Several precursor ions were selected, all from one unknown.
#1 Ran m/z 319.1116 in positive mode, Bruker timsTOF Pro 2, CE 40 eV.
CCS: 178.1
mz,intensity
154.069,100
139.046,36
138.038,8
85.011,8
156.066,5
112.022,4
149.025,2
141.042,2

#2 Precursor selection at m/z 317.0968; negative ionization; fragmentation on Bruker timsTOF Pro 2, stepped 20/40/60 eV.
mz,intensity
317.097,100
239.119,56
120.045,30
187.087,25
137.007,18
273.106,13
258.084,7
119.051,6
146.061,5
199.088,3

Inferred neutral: 318.1043 from 319.1116 as [M+H]+; 318.1041 from 317.0968 as [M-H]-
formula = C16H18N2O3S
fragments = from the [M-H]- precursor, 273.106 C15H17N2OS-, 258.084 C14H14N2OS-, 146.061 C9H8NO-, 120.045 C7H6NO-
smiles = CC(C)c1nc(C(C)NC(=O)c2ccc(C(=O)O)cc2)cs1
